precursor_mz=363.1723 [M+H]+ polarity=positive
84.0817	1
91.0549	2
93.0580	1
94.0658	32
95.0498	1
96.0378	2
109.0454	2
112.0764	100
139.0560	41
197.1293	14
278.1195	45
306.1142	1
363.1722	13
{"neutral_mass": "362.1642", "candidate_formulas": "C17H28FO5P (-2.3 ppm), C19H23FN2O4 (+2.3 ppm), C14H26N4O5S (+7.3 ppm); 75 CHNOPSFCl formulas within 10 ppm", "formula": "C19H23FN2O4", "rdbe": "9", "smiles": "C12CCOC1CC(C(=O)NC1CC1)N2C(=O)Cc1ccc(OC)cc1F", "instrument": "Bruker timsTOF Pro 2", "collision_energy": "stepped 20/40/60 eV", "ccs": "182.1"}
